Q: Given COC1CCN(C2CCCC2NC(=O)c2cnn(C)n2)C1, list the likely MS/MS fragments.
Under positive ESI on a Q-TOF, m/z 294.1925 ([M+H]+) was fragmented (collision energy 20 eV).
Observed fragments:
102.092:3 110.035:6 127.062:11 193.109:97 294.193:100
